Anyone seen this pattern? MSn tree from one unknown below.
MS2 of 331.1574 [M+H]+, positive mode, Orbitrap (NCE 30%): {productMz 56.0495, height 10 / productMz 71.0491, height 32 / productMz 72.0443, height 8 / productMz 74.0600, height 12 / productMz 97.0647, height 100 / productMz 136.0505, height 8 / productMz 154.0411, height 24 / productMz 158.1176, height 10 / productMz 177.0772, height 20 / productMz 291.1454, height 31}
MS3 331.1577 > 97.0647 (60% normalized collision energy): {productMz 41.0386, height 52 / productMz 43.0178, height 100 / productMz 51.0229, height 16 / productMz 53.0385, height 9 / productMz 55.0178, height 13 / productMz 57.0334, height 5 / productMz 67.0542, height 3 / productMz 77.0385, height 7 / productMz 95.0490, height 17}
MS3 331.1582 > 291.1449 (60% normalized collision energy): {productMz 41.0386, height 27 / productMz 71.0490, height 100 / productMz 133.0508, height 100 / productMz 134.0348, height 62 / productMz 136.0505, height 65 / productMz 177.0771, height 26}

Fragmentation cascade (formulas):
C14H21F2N4O3+ -(C8H12F2N4O2)-> C6H9O+
C14H21F2N4O3+ -(F2H2)-> C14H19N4O3+
Q: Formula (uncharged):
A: C14H20F2N4O3
Q: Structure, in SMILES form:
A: Cn1ncc(NC(=O)N2CCOC(C3CCCO3)C2)c1C(F)F
